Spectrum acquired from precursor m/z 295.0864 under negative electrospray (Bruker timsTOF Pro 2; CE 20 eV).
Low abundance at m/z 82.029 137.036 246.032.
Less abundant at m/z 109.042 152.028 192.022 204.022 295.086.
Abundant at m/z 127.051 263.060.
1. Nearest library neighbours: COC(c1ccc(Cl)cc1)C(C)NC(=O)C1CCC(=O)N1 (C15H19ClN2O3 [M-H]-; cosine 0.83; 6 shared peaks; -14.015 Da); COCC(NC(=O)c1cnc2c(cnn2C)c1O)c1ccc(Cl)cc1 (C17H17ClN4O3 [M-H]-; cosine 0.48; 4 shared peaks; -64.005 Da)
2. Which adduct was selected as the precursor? [M-H]-
3. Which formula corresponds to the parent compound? C14H17ClN2O3
4. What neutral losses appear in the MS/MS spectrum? CH4O (methanol) to 263.060
5. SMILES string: C(=O)(NCC(OC)c1cccc(Cl)c1)C1CCC(=O)N1
6. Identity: (2R)-N-[2-(3-chlorophenyl)-2-methoxyethyl]-5-oxopyrrolidine-2-carboxamide
